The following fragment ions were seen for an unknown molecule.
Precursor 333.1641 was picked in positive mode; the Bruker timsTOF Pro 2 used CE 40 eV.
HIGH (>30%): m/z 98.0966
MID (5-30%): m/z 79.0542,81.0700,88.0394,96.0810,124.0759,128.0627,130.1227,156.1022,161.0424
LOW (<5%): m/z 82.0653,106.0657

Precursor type [M+H]+; M(neutral) = 333.1641 - 1.0073 = 332.1568 Da.
10 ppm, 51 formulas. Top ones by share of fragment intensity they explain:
C18H24N2O2S +2.9 ppm, 100%
C10H20N8O5 +3.5 ppm, 96%
C11H21FN8OS +7.6 ppm, 98%
Selected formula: C18H24N2O2S (error +2.9 ppm, RDBE 8).
Top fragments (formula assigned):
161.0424 C10H9S+, loss of C8H16N2O2
156.1022 C8H14NO2+, loss of C10H11NS
130.1227 C7H16NO+, loss of C11H9NOS
98.0966 C6H12N+, loss of C12H13NO2S
81.0700 C6H9+, loss of C12H16N2O2S
The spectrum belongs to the C18H24N2O2S compound COCC1CCN(C(=O)NCCc2csc3ccccc23)CC1.
